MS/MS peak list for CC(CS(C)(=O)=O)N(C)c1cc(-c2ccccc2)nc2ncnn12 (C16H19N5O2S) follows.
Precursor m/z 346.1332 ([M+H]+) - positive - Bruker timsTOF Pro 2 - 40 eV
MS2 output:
mass;abundance
122.0717;5
137.0951;9
170.0714;3
171.0671;17
171.0795;7
184.0831;26
196.0740;5
197.0811;3
198.0900;10
210.0894;3
224.0933;23
225.1011;27
226.1090;100
252.1240;2
266.1404;13
346.1330;10
CCS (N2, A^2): 178.0
